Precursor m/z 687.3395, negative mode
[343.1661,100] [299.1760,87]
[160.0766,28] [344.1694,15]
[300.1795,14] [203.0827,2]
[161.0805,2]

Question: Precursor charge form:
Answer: [2M-H]-
Question: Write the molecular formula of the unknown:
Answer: C19H24N2O4
Question: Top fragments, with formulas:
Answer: 343.1661 C19H23N2O4-, 299.1760 C18H23N2O2-, 160.0766 C10H10NO-
Question: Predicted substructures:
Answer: carboxylic acid, amide, lactam, benzene ring, piperidine
Question: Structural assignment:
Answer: O=C(O)CCC1CCCCN1C(=O)c1ccc(N2CCCC2=O)cc1
Question: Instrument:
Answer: Bruker timsTOF Pro 2
Question: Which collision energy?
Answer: 60 eV
Question: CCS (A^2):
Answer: 250.7
